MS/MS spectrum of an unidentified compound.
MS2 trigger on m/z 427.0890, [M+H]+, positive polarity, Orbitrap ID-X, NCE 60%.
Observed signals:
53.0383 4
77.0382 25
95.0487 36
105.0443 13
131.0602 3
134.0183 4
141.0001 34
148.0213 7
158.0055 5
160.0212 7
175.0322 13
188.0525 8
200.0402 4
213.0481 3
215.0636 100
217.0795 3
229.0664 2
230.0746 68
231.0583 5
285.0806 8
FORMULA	C20H18N4O3S2
SMILES	CCc1nc(-c2cccc(-c3noc(CNS(=O)(=O)c4ccccc4)n3)c2)cs1
NAME	N-({3-[3-(2-ETHYL-1,3-THIAZOL-4-YL)PHENYL]-1,2,4-OXADIAZOL-5-YL}METHYL)BENZENESULFONAMIDE
